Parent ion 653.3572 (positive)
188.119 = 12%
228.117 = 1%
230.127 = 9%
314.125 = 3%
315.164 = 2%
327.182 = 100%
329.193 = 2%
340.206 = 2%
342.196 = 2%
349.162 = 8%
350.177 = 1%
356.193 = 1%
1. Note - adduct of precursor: [2M+H]+
2. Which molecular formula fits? C18H22N4O2
3. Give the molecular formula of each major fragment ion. 327.182 C18H23N4O2+, 230.127 C13H16N3O+, 188.119 C11H14N3+
4. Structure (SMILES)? Cc1cc(C)n(-c2cccc(NC(=O)CC3CCCC(=O)N3)c2)n1
5. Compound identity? N-[3-(3,5-dimethyl-1H-pyrazol-1-yl)phenyl]-2-(6-oxopiperidin-2-yl)acetamide
6. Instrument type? Bruker timsTOF Pro 2
7. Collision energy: 20/40/60 eV combined
8. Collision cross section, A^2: 243.1
